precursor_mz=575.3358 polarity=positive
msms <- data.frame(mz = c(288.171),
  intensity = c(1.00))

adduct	[2M+H]+
neutral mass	287.1634
formula	C16H21N3O2
instrument	Bruker timsTOF Pro 2
collision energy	20 eV
ccs	238.2
